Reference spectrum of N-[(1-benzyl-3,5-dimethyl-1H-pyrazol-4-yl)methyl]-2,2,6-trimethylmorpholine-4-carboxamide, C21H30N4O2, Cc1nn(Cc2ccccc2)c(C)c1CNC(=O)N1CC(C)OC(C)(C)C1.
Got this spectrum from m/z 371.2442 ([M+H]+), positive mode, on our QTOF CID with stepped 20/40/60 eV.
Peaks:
MINOR (0-5%): 65.039 / 156.102. INTERMEDIATE (5-30%): 109.077 / 187.124 / 199.124 / 242.129. DOMINANT (30-100%): 91.055 / 371.245.
Collision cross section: 198.6
